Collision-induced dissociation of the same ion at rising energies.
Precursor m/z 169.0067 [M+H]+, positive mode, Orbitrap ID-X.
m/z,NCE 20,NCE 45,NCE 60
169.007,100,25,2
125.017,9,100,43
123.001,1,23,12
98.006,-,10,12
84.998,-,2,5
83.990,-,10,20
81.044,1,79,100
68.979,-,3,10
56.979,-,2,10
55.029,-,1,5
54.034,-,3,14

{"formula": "C6H4N2O2S", "smiles": "O=C(O)c1cn2ccnc2s1", "name": "IMIDAZO[2,1-B]THIAZOLE-2-CARBOXYLIC ACID"}
